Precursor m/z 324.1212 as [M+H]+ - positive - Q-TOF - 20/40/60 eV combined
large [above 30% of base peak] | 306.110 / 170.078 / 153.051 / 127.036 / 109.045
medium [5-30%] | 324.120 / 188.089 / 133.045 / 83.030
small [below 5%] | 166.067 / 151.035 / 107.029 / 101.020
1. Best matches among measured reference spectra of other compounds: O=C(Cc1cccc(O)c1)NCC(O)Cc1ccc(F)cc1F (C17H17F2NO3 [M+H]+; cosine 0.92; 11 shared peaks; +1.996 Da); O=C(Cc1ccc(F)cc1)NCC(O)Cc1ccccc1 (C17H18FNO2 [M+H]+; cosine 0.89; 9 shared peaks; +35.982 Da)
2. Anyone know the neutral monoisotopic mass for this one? 323.1133
3. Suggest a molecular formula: C17H16F3NO2
4. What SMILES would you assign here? N(CC(O)Cc1ccc(F)cc1F)C(=O)Cc1ccccc1F
